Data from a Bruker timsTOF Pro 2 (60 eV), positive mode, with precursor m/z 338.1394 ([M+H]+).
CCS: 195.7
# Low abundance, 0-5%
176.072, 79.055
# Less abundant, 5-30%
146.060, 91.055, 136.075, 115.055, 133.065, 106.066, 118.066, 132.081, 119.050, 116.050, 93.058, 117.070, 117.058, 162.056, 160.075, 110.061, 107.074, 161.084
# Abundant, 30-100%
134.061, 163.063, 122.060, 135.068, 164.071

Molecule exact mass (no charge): 337.1314
What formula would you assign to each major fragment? 164.071 C9H10NO2+; 163.063 C9H9NO2+; 135.068 C8H9NO+; 134.061 C8H8NO+; 122.060 C7H8NO+
Peak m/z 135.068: C8H9NO+
Identify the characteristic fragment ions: 91.055 = benzyl/tropylium
Formula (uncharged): C20H19NO4
double_bond_equivalents: 12
What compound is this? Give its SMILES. O=C1CCc2cc(OC(=O)COc3ccc4c(c3)CCC4)ccc2N1
